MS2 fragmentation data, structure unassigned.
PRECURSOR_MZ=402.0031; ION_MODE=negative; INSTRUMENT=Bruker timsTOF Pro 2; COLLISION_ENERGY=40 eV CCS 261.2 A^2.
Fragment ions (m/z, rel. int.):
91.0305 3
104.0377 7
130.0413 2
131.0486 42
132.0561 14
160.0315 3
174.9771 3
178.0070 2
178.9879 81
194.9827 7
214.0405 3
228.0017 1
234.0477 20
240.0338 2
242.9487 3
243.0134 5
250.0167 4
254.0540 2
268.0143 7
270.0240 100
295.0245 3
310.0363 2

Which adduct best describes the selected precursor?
[M-H]-
What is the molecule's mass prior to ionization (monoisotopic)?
403.0118
Parent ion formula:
C14H8ClF3N5O2S-
Annotate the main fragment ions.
178.9879 C7H3ClF3-
Lost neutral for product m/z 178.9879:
C7H5N5O2S
Elemental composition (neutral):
C14H9ClF3N5O2S
What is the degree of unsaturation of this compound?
11
Key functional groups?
aniline nitrogen, sulfonamide, benzene ring, trifluoromethyl, aryl chloride
Connectivity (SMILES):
O=S(=O)(Nc1cccc(-n2cnnn2)c1)c1ccc(Cl)cc1C(F)(F)F
